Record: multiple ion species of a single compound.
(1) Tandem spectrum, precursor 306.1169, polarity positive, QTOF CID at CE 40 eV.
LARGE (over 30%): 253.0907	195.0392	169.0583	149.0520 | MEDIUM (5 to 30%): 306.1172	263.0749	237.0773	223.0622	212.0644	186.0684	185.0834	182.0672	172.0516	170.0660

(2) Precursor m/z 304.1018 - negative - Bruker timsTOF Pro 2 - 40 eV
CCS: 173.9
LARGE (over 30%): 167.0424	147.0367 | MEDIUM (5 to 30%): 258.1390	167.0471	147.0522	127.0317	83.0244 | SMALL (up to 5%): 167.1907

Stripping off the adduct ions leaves 305.1096 from 306.1169 as [M+H]+; 305.1091 from 304.1018 as [M-H]-.
Which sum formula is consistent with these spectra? C14H13F2N5O. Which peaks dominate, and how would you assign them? from the [M+H]+ precursor, 263.0749 C12H9F2N4O+; 253.0907 C11H11F2N4O+; 195.0392 C9H5F2N2O+; 172.0516 C9H6N3O+; 169.0583 C8H7F2N2+. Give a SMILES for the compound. N#CC1CNCC1NC(=O)c1c(C(F)F)nc2ccccn12.
